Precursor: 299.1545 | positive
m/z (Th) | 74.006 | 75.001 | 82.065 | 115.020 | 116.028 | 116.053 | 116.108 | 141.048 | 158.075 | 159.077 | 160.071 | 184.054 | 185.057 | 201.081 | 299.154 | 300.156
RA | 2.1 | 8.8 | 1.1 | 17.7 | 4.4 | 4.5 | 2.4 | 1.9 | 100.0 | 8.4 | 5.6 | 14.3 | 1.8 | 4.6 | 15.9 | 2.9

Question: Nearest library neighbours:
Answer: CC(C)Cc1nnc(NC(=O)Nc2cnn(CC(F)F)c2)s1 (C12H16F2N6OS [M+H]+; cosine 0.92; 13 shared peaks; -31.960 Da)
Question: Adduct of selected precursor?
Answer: [M+H]+
Question: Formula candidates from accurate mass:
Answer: C8H17F3N8O (-1.7 ppm), C13H28ClO3P (+2.6 ppm), C13H22N4O2S (+2.9 ppm), C16H24FO2P (-8.6 ppm), C10H18N8O3 (-9.9 ppm); 27 CHNOPSFCl formulas within 10 ppm
Question: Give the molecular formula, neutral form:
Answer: C13H22N4O2S
Question: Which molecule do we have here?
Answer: 1-(4-methyloxan-4-yl)-3-[5-(2-methylpropyl)-1,3,4-thiadiazol-2-yl]urea
Question: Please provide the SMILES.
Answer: CC(C)Cc1nnc(NC(=O)NC2(C)CCOCC2)s1
Question: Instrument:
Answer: Bruker timsTOF Pro 2
Question: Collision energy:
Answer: 20/40/60 eV combined
Question: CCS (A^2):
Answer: 176.4
